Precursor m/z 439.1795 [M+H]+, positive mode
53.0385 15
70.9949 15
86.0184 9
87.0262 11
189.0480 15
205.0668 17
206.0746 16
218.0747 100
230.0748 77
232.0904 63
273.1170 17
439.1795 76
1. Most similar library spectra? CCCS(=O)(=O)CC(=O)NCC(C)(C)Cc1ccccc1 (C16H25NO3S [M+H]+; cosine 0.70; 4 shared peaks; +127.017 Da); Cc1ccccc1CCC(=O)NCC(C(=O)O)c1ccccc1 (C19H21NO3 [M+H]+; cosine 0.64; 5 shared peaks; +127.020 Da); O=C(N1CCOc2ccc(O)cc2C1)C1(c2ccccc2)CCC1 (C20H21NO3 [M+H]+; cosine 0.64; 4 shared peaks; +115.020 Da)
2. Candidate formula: C23H26N4O3S
3. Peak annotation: 273.1170 C14H17N4S+, 232.0904 C12H14N3S+, 230.0748 C12H12N3S+, 218.0747 C11H12N3S+, 205.0668 C10H11N3S+
4. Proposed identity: 1-{4-[5-(4,5-DIMETHYL-1,3-THIAZOL-2-YL)PYRIDIN-2-YL]PIPERAZIN-1-YL}-2-(4-METHOXYPHENOXY)ETHAN-1-ONE
5. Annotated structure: COc1ccc(OCC(=O)N2CCN(c3ccc(-c4nc(C)c(C)s4)cn3)CC2)cc1
6. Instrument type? Orbitrap ID-X, MSn scans merged into one pseudo-MS2
7. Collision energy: merged NCE 20/40/45/60
